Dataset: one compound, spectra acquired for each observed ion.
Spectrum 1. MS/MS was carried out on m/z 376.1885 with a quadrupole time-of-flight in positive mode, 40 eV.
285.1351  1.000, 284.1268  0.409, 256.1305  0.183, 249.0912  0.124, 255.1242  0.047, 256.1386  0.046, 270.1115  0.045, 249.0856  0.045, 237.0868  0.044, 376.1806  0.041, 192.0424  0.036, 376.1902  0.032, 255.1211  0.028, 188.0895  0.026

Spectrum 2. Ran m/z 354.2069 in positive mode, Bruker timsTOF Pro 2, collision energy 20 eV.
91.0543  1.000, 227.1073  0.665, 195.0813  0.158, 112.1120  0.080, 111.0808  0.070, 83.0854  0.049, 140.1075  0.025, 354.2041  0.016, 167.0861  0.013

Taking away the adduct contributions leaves 353.1993 from 376.1885 as [M+Na]+, 353.1996 from 354.2069 as [M+H]+.
FORMULA	C22H27NO3
FRAGMENTS	from the [M+H]+ precursor, 227.1073 C15H15O2+, 195.0813 C14H11O+, 112.1120 C7H14N+, 111.0808 C7H11O+, 91.0543 C7H7+
SMILES	COc1cc(CNC(=O)C2CCCCC2)ccc1OCc1ccccc1
